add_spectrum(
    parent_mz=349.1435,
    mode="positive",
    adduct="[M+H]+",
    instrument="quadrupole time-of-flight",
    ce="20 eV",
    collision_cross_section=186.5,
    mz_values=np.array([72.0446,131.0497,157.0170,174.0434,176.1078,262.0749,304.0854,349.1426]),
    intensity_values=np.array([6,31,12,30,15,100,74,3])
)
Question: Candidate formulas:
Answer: C17H21ClN4O2 (+2.6 ppm), C15H17FN6O3 (+4.6 ppm), C14H25ClN4O2S (-7.0 ppm), C14H22ClF5N2 (-8.5 ppm), C10H26ClN4O5P (+9.4 ppm); 82 CHNOPSFCl formulas within 10 ppm
Question: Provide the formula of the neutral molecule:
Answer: C17H21ClN4O2
Question: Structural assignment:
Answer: Cc1c(Cl)c(C(=O)NC(CC(=O)N(C)C)c2ccccc2)nn1C
